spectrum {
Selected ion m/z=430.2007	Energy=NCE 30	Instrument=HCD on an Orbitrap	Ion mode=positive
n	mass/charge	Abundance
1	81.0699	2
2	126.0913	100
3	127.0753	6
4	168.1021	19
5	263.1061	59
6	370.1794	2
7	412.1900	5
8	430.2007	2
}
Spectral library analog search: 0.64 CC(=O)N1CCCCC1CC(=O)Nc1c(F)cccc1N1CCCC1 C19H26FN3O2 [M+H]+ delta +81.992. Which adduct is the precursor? [M+H]+. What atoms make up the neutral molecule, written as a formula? C22H28ClN5O2. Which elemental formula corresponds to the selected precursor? C22H29ClN5O2+. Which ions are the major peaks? 412.1900 C22H27ClN5O+; 263.1061 C13H16ClN4+; 168.1021 C9H14NO2+; 126.0913 C7H12NO+. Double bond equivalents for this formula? 11. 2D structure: CC(=O)NC1CCCC(C(=O)Nc2cc(-c3cnn4c3CC(C)(C)C4)c(Cl)cn2)C1.
